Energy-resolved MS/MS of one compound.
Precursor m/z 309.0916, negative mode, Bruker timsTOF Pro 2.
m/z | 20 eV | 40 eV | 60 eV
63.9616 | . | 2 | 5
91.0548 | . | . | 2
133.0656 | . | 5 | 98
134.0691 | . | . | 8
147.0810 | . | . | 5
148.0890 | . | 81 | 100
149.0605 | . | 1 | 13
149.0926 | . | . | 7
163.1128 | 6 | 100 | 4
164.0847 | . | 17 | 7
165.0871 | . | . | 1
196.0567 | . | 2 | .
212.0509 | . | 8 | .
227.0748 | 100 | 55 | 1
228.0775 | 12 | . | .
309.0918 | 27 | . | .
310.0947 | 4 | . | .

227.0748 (C11H15O3S-) dominates at low energy and 148.0890 (C10H12O-) at high energy.
Q: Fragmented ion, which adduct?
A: [M-H]-
Q: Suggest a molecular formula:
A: C14H18N2O4S
Q: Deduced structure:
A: COc1cc(C)c(S(=O)(=O)Nc2ccon2)cc1C(C)C
